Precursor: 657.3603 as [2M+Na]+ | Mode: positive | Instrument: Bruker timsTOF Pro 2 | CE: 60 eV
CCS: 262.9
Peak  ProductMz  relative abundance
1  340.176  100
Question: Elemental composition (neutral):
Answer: C16H23N5O2
